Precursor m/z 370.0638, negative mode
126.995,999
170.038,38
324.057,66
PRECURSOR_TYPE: [M+HCOO]-
Which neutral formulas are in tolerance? C14H16ClN3O2S (+1.3 ppm), C15H8F5N3 (+5.4 ppm), C9H16N3O8P (-5.9 ppm), C16H14ClF2NO2 (-7.7 ppm), C9H14ClF2N7S (-9.8 ppm); 80 CHNOPSFCl formulas within 10 ppm
Neutral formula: C14H16ClN3O2S
Give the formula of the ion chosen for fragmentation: C15H17ClN3O4S-
Neutral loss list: CH2O2 (formic acid from the adduct) to 324.057
Contained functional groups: urea; benzene ring; thiazole; aryl chloride
Tentative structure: Cc1ncsc1CNC(=O)NCCOc1ccc(Cl)cc1
What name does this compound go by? 1-[2-(4-chlorophenoxy)ethyl]-3-[(4-methyl-1,3-thiazol-5-yl)methyl]urea
MS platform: Bruker timsTOF Pro 2
Energy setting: 20 eV
CCS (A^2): 189.5
